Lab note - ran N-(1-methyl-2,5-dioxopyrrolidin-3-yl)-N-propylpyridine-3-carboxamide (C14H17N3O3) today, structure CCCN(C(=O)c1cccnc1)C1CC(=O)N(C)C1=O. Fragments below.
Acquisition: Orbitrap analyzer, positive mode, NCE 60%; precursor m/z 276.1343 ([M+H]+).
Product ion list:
51.023(0.053) (C4H3+) | 53.039(0.030) (C4H5+) | 56.050(0.042) (C3H6N+) | 66.034(0.025) (C4H4N+) | 78.034(1.000) (C5H4N+) | 79.042(0.062) (C5H5N+) | 80.049(0.208) (C5H6N+) | 84.044(0.064) (C4H6NO+) | 96.044(0.148) (C5H6NO+) | 105.045(0.034) (C6H5N2+) | 106.029(0.627) (C6H4NO+) | 108.045(0.256) (C6H6NO+) | 112.039(0.224) (C5H6NO2+) | 123.056(0.044) (C6H7N2O+) | 135.056(0.033) (C7H7N2O+) | 147.056(0.021) (C8H7N2O+)
